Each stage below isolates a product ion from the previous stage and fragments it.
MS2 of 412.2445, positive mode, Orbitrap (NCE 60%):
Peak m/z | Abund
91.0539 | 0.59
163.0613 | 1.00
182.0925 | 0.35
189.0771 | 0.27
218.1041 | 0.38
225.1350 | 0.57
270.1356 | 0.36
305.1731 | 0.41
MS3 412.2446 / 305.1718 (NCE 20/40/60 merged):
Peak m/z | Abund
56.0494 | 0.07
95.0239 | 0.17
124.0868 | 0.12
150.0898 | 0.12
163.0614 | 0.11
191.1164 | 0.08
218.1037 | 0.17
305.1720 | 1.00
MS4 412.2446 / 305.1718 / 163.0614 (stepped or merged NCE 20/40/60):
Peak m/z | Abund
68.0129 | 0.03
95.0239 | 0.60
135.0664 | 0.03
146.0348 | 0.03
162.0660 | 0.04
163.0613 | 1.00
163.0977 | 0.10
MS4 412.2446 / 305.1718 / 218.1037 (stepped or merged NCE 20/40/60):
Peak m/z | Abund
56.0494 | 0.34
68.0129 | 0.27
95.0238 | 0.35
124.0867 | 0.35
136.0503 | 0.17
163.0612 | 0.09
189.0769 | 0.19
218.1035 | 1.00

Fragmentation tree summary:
C21H30N7O2+, minus C7H9N gives C14H21N6O2+, minus C7H14N2O gives C7H7N4O+
C21H30N7O2+, minus C7H9N gives C14H21N6O2+, minus C4H9NO gives C10H12N5O+
- So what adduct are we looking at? [M+H]+
- what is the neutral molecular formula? C21H29N7O2
- Best-matching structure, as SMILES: c1(C(=O)NCc2ccccc2)cnc(N2CCN(CC(=O)NC(C)C)CC2)nc1N
- Library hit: 4-AMINO-N-BENZYL-2-(4-{[(PROPAN-2-YL)CARBAMOYL]METHYL}PIPERAZIN-1-YL)PYRIMIDINE-5-CARBOXAMIDE
